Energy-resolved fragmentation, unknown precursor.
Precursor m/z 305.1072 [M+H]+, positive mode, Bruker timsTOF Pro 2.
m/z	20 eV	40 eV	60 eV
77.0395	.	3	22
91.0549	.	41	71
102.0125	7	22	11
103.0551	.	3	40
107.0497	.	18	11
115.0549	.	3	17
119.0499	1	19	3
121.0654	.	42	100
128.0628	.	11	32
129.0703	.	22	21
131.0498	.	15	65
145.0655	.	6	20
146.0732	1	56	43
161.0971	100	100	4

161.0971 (C11H13O+) is most intense at low collision energy but is overtaken by 121.0654 (C8H9O+) at high collision energy.
1. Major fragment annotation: 161.0971 C11H13O+, 145.0655 C10H9O+, 131.0498 C9H7O+, 129.0703 C10H9+, 128.0628 C10H8+, 121.0654 C8H9O+, 119.0499 C8H7O+, 115.0549 C9H7+
2. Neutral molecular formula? C14H16N4O2S
3. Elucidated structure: COc1ccc(C(NC(=O)Nc2cnns2)C2CC2)cc1
